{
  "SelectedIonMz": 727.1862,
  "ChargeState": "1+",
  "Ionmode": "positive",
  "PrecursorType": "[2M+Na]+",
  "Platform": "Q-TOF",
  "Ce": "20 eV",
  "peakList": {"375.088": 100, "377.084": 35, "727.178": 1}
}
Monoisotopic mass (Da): 352.0979
Elemental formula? C20H17ClN2O2
Precursor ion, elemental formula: C40H34Cl2N4NaO4+
